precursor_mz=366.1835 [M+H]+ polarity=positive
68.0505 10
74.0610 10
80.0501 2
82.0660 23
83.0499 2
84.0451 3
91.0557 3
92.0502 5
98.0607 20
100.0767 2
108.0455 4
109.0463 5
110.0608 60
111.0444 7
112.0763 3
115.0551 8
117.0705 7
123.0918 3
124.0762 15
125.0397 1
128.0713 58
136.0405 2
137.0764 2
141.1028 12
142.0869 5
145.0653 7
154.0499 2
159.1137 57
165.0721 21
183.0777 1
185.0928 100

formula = C18H24FN3O4
groups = amide; alcohol; urea; benzene ring; pyrrolidine; aryl fluoride
smiles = CNC(=O)CC1CN(C(=O)NCc2cccc(OC3CC3)c2F)CC1O
instrument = Bruker timsTOF Pro 2
collision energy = 40 eV
ccs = 186.9
